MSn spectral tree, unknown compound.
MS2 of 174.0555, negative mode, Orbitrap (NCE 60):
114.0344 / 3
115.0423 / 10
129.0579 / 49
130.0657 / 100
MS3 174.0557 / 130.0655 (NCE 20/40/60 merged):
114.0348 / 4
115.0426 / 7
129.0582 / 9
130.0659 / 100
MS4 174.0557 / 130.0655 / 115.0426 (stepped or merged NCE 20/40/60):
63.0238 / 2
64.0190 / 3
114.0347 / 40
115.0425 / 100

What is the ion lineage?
C10H8NO2-, minus CO2 gives C9H8N-, minus CH3 gives C8H5N-
{"adduct": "[M-H]-", "formula": "C10H9NO2", "smiles": "Cc1cccc2[nH]c(C(=O)O)cc12"}
